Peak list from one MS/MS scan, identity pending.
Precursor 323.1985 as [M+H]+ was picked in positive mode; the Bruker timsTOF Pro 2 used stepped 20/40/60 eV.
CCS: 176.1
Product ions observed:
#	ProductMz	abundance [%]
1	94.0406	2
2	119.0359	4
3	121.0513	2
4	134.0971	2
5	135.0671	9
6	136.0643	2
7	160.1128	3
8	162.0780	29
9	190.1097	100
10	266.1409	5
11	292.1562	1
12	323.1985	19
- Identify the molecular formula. C18H22N6
- Elucidated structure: C1CN(c2ncnc3c2ncn3CC)C(c2ccccc2)CN1C
